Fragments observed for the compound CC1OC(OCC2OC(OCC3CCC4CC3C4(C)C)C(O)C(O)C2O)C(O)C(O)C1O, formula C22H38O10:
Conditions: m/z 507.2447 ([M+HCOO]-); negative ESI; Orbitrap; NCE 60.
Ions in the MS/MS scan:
m/z 44.9978 (51) 59.0135 (73) 71.0135 (73) 73.0292 (49) 83.0135 (33) 85.0291 (52) 99.0086 (18) 101.0241 (100) 113.0240 (35).
